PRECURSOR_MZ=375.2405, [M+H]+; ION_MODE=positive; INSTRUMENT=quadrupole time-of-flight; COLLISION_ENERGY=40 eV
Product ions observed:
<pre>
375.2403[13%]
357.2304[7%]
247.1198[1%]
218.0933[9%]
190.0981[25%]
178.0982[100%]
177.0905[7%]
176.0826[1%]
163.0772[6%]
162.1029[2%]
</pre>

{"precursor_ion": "C20H31N4O3+", "neutral_losses": "H2O (water) to 357.2304", "formula": "C20H30N4O3", "groups": "amide, alcohol, pyridine, pyrazole", "smiles": "C1CCCC(C(C)(O)CNC(=O)COc2nn(C)c3nc(C)cc(C)c23)C1"}
